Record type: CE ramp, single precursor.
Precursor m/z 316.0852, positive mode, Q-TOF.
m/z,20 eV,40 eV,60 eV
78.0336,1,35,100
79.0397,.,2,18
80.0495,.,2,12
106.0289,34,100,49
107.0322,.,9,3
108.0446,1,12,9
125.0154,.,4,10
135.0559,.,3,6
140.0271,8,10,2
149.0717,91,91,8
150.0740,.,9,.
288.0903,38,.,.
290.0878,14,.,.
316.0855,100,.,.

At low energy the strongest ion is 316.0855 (C16H15ClN3O2+), but at high energy 78.0336 (C5H4N+) outgrows it.
Question: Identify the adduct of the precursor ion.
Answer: [M+H]+
Question: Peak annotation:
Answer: 288.0903 C15H15ClN3O+; 149.0717 C8H9N2O+; 125.0154 C7H6Cl+; 108.0446 C6H6NO+; 106.0289 C6H4NO+; 80.0495 C5H6N+; 78.0336 C5H4N+
Question: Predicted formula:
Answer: C16H14ClN3O2
Question: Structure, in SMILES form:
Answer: O=C1NCCN(C(=O)c2cccnc2)C1c1ccccc1Cl
Question: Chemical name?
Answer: 3-(2-chlorophenyl)-4-(pyridine-3-carbonyl)piperazin-2-one
